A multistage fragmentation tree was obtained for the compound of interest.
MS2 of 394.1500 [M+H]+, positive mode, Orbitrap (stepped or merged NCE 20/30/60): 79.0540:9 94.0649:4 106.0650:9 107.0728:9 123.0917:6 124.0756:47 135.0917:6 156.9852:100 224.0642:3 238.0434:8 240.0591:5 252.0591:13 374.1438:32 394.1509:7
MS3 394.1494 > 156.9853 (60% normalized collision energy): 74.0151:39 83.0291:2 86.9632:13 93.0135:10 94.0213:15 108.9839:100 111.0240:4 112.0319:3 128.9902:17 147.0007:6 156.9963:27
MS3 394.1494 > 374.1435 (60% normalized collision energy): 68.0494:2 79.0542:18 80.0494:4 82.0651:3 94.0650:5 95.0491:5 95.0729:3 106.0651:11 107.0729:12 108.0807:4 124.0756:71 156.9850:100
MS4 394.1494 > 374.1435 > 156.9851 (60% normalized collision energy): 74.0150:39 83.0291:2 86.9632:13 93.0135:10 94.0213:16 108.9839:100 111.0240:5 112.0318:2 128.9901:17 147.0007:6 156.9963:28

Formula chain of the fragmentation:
C20H23ClF2N3O+ -(C13H20FN3)-> C7H3ClFO+
C20H23ClF2N3O+ -(FH)-> C20H22ClFN3O+ -(C13H19N3)-> C7H3ClFO+
{"formula": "C20H22ClF2N3O", "smiles": "Cc1ccc(CNCC2(F)CCN(C(=O)c3ccc(F)c(Cl)c3)CC2)nc1", "name": "Befiradol"}
